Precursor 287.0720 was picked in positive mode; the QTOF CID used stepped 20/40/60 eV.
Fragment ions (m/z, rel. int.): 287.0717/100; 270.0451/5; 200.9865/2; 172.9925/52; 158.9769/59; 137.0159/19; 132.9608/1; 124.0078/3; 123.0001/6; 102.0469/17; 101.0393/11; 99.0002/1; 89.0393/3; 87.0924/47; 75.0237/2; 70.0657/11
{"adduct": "[M+H]+", "formula": "C13H16Cl2N2O", "smiles": "NC1CCN(C(=O)CCc2ccc(Cl)cc2Cl)C1"}
